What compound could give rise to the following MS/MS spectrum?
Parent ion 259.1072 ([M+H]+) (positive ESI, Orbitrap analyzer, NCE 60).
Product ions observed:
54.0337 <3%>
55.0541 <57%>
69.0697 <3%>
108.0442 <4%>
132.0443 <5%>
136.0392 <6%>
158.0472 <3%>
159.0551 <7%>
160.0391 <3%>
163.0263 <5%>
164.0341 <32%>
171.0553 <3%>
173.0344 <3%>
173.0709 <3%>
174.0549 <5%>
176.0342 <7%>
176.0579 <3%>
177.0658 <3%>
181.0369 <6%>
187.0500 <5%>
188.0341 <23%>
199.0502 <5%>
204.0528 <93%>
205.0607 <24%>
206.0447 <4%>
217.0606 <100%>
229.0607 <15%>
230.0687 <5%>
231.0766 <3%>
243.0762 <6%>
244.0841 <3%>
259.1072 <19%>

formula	C14H14N2O3
smiles	O=C(O)c1ccc2c(=O)n3c(nc2c1)CCCCC3
